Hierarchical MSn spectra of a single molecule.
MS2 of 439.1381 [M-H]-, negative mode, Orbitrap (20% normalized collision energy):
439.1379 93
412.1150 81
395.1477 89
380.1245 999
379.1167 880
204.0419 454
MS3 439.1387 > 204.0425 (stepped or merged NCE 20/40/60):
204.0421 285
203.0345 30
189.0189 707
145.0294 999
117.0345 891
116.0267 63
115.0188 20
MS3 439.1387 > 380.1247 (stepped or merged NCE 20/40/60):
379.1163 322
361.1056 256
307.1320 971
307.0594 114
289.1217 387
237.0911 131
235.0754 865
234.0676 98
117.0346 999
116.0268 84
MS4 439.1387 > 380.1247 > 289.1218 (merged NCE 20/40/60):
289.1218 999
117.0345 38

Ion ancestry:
C24H23O8- -(C13H15O4)-> C11H8O4-
C24H23O8- -(C2H3O2)-> C22H20O6- -(C2H3O4)-> C20H17O2-
formula: C24H24O8
name: Butyrolactone III
smiles: COC(=O)C1(Cc2ccc(O)c(CC3OC3(C)C)c2)OC(=O)C(O)=C1c1ccc(O)cc1
main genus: Aspergillus
